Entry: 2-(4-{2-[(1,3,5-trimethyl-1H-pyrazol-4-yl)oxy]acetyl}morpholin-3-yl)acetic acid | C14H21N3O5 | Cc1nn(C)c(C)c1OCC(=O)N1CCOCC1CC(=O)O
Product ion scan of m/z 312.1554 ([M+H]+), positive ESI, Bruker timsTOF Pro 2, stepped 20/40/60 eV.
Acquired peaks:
strong (>30%): 312.1557 [C14H22N3O5+] 125.0713 [C6H9N2O+]
medium (5-30%): 243.1344 139.0874 [C7H11N2O+] 86.0601 [C4H8NO+] 98.0600 [C5H8NO+] 127.0866 [C6H11N2O+] 109.0762 [C6H9N2+]
weak (<5%): 116.0708 [C5H10NO2+] 149.0714 [C8H9N2O+] 130.0500 [C5H8NO3+] 97.0762 [C5H9N2+] 185.0931 158.0815 [C7H12NO3+] 123.0921 [C7H11N2+]
CCS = 169.4
